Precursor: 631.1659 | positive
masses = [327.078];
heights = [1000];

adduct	[2M+Na]+
formula	C15H16N2O3S
instrument	Bruker timsTOF Pro 2
collision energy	20 eV
ccs	247.0
